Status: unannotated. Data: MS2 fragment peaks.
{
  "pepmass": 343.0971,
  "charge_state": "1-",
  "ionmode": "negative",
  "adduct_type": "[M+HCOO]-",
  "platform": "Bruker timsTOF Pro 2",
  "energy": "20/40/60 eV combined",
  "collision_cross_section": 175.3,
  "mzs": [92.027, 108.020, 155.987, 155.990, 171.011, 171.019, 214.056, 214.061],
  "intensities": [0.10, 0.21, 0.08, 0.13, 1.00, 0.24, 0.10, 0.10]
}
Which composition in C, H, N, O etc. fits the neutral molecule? C13H18N2O4S
Which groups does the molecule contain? sulfone; urea; benzene ring
2D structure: CS(=O)(=O)c1ccc(OCCNC(=O)NC2CC2)cc1
Compound: 3-cyclopropyl-1-[2-(4-methanesulfonylphenoxy)ethyl]urea
